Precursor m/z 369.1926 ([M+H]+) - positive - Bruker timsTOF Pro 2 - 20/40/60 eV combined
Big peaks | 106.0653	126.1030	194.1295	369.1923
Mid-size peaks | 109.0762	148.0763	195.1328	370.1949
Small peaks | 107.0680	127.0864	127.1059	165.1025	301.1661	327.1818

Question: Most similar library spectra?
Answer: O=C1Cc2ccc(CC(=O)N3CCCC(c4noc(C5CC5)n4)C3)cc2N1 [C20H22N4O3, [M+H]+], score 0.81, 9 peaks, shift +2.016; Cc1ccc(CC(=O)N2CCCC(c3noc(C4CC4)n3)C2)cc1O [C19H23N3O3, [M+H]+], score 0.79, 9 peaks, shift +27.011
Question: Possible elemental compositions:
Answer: C20H24N4O3 (+1.3 ppm), C14H30Cl2N6O (-1.3 ppm), C17H25FN4O4 (-1.8 ppm), C16H20N10O (+8.6 ppm); 60 CHNOPSFCl formulas within 10 ppm
Question: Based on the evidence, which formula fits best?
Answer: C20H24N4O3
Question: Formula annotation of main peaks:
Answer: 194.1295 C10H16N3O+; 148.0763 C9H10NO+; 126.1030 C6H12N3+; 109.0762 C6H9N2+; 106.0653 C7H8N+
Question: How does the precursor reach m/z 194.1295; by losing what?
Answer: C10H9NO2
Question: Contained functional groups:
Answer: amide; benzene ring; piperidine
Question: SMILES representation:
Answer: C(C)(=O)Nc1ccc(CC(=O)N2CCCC(c3noc(C4CC4)n3)C2)cc1
